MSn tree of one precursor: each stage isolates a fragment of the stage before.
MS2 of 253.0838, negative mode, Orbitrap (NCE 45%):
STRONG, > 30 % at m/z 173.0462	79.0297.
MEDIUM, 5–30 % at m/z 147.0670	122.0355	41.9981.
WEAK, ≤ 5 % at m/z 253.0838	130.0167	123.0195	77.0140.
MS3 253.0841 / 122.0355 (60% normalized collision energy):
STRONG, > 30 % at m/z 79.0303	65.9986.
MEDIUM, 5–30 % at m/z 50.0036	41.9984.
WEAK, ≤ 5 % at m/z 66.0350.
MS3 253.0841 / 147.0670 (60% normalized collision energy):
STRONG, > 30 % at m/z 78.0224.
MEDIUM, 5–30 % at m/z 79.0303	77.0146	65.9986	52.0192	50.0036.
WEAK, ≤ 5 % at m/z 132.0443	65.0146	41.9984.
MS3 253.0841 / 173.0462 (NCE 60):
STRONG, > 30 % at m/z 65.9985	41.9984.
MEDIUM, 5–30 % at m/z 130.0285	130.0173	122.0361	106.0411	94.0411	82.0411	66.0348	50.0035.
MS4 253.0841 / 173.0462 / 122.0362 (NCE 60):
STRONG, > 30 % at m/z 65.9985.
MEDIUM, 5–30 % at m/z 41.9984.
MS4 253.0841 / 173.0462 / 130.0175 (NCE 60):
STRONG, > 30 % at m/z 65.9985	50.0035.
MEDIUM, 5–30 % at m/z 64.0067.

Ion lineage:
C12H9N6O-, minus C7H5N3 gives C5H4N3O-
C12H9N6O-, minus C5H2N2O gives C7H7N4-
C12H9N6O-, minus C4H4N2 gives C8H5N4O-, minus C3HN gives C5H4N3O-
C12H9N6O-, minus C4H4N2 gives C8H5N4O-, minus CH3N2 gives C7H2N2O-
1. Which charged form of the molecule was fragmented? [M-H]-
2. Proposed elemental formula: C12H10N6O
3. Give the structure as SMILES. Cc1nc2ccc(NC(=O)c3cncnc3)cn2n1
